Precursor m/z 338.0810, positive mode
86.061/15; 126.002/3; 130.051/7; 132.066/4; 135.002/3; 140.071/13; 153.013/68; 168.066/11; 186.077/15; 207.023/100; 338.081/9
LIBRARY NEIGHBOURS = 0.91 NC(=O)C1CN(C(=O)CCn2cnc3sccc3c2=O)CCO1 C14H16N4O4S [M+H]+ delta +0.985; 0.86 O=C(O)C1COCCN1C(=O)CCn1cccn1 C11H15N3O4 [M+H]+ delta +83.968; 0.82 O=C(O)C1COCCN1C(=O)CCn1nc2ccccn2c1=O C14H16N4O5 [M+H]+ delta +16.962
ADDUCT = [M+H]+
CANDIDATE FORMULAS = C14H15N3O5S (+1.4 ppm), C8H15ClF3N5O4 (-8.1 ppm), C10H17ClN5O4P (+9.1 ppm); 91 CHNOPSFCl formulas within 10 ppm
FORMULA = C14H15N3O5S
FRAGMENTS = 207.023 C9H7N2O2S+; 186.077 C8H12NO4+; 153.013 C6H5N2OS+; 140.071 C7H10NO2+; 86.061 C4H8NO+
GROUPS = carboxylic acid; amide; morpholine; thiophene; pyrimidine
SMILES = O=C(O)C1COCCN1C(=O)CCn1cnc2sccc2c1=O
INSTRUMENT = Bruker timsTOF Pro 2
COLLISION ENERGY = stepped 20/40/60 eV
CCS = 172.8
